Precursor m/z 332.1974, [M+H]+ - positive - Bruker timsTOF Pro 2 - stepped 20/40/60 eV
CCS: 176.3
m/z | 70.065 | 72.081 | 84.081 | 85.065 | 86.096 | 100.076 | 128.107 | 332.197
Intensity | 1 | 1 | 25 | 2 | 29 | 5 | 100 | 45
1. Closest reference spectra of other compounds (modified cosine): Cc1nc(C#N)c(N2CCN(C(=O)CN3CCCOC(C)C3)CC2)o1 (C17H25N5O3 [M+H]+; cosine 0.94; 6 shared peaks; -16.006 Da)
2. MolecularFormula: C18H25N3O3
3. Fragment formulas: 128.107 C7H14NO+, 86.096 C5H12N+, 84.081 C5H10N+
4. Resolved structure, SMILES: CC1CN(CC(=O)Nc2ccccc2N2CCCC2=O)CCCO1
